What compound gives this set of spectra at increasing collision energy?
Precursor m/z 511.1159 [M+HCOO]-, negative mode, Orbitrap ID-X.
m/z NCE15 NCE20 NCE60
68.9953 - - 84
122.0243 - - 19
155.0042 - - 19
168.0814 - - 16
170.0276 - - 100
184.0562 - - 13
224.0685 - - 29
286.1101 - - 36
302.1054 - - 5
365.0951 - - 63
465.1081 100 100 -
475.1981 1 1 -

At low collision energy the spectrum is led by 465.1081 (C22H20F3N2O4S-); at high energy, 170.0276 (C7H8NO2S-) takes over.
1. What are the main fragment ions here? 465.1081 C22H20F3N2O4S-; 224.0685 C12H9F3N-; 170.0276 C7H8NO2S-; 168.0814 C12H10N-; 155.0042 C6H5NO2S-; 68.9953 CF3-
2. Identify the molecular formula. C22H21F3N2O4S
3. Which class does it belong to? Anilides
4. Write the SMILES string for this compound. Cc1c(C(=O)Nc2ccc(S(C)(=O)=O)cc2)cn(CCO)c1-c1ccccc1C(F)(F)F
5. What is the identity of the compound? Esaxerenone
